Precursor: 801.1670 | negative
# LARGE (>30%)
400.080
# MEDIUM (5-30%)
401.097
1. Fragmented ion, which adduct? [2M-H]-
2. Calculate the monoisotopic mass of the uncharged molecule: 401.0868
3. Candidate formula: C19H19N3O3S2
4. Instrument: Bruker timsTOF Pro 2
5. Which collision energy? 20 eV
6. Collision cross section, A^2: 267.8
